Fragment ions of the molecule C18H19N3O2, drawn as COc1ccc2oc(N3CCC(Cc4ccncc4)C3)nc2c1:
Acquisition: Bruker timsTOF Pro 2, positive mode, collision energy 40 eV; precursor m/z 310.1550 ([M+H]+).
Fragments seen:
abundant [above 30% of base peak]: m/z 146.0973 [C10H12N+], 177.0666 [C9H9N2O2+], 217.0981 [C12H13N2O2+]
less abundant [5-30%]: m/z 118.0661 [C8H8N+], 123.0450, 130.0663 [C9H8N+], 131.0734 [C9H9N+], 144.0817 [C10H10N+], 162.0435 [C8H6N2O2+], 165.0666 [C8H9N2O2+], 202.0742 [C11H10N2O2+], 203.0819 [C11H11N2O2+], 310.1565 [C18H20N3O2+]
low abundance [below 5%]: m/z 93.0581 [C6H7N+], 106.0659 [C7H8N+], 117.0581 [C8H7N+], 134.0971 [C9H12N+], 149.0476 [C8H7NO2+], 150.0560 [C8H8NO2+], 282.1244 [C16H16N3O2+]
